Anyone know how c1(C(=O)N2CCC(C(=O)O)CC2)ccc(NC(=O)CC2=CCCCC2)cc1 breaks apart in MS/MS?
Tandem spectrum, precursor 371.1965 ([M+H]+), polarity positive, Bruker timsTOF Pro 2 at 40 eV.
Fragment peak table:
m/z,I(rel),assignment
92.0506,55,C6H6N+
95.0860,23,C7H11+
120.0449,1000,C7H6NO+
146.0242,256,C8H4NO2+
242.1182,369,C15H16NO2+
CCS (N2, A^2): 202.6
